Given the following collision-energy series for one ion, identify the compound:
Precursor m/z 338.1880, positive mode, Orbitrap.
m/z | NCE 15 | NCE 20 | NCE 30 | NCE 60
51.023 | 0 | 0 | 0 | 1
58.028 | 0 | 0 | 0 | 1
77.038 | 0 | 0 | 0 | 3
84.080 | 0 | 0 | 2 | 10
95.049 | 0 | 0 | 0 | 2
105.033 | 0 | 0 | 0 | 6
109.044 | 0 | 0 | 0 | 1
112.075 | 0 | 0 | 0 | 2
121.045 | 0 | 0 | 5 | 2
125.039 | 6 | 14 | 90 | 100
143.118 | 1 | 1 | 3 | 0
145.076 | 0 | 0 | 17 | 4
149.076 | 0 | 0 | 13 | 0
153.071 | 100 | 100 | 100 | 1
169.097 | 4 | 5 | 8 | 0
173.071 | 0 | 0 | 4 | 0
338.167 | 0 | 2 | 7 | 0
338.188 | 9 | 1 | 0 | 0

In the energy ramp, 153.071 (C9H10FO+) starts as the base peak and 125.039 (C7H6FO+) ends as it.
Ion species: [M+H]+. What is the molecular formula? C17H24FN3O3. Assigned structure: C1C(C(=O)NC)CCCN1C(=O)NCc1ccc(OCC)c(F)c1.
